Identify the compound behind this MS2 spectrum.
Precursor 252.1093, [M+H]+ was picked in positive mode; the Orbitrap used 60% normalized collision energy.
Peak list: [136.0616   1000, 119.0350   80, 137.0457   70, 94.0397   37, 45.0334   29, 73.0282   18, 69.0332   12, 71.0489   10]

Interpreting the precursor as [M+H]+ gives M = 252.1093 - 1.0073, i.e. 251.1020 Da.
Neutral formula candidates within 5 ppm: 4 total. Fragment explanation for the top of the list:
C10H13N5O3 +0.7 ppm, 100%
C10H21NO2S2 +2.6 ppm, 11%
C7H14FN5O4 -3.8 ppm, 5%
Fragment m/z 136.0616 (C5H6N5+) is derivable from C10H13N5O3 only; C10H21NO2S2 lacks the atoms for it.
The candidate C10H13N5O3 wins on explained fragment intensity; error +0.7 ppm, RDBE 7.
Fragment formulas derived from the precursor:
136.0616 C5H6N5+, loss of C5H8O3; protonated adenine
119.0350 C5H3N4+, loss of C5H11NO3
How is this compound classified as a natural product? Carbohydrates; Nucleosides
Final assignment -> 2'-deoxyadenosine, C10H13N5O3, Nc1ncnc2c1ncn2C1CC(O)C(CO)O1
